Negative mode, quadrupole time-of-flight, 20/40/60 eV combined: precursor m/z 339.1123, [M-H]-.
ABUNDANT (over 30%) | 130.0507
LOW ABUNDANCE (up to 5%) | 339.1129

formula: C16H21ClN2O4
precursor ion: C16H20ClN2O4-
fragments: 130.0507 C5H8NO3-
smiles: CC(C)C(NC(=O)N1CCOC(C(=O)O)C1)c1ccc(Cl)cc1
